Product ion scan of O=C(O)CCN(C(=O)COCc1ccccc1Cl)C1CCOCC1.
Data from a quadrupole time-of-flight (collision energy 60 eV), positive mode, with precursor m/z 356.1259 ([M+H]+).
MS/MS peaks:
<pre>
89.0393: 0.18
90.0468: 0.04
99.0002: 0.07
125.0159: 1.00
</pre>
Ion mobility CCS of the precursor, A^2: 180.1
